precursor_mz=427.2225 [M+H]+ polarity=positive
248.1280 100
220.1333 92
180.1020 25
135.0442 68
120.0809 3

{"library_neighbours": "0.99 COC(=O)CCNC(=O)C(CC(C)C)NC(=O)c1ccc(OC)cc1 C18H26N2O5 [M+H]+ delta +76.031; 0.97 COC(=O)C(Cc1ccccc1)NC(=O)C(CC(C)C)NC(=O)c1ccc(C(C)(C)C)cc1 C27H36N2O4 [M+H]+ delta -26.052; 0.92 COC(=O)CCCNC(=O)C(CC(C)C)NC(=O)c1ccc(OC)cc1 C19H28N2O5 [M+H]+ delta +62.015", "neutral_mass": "426.2155", "formula": "C24H30N2O5", "precursor_ion": "C24H31N2O5+", "smiles": "O=C(OC)C(Cc1ccccc1)NC(=O)C(CC(C)C)NC(=O)c1ccc(OC)cc1", "instrument": "Orbitrap ID-X", "collision_energy": "NCE 20%"}
